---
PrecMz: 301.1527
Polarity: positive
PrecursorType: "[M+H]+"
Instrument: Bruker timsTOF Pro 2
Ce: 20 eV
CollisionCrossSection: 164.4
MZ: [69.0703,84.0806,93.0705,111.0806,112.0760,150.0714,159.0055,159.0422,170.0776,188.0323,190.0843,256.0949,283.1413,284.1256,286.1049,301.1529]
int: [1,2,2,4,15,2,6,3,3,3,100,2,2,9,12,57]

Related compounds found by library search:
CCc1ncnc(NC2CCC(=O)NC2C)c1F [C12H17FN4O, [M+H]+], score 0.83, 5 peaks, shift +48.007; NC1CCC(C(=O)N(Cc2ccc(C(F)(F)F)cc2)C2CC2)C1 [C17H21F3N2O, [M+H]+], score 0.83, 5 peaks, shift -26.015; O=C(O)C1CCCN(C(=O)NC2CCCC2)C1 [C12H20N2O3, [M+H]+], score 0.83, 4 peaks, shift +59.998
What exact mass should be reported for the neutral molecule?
300.1449
From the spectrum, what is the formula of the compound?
C15H19F3N2O
Which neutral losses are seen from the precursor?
H3N (ammonia) to 284.1256
Putative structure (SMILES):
CN(Cc1ccccc1C(F)(F)F)C(=O)C1CCCC1N
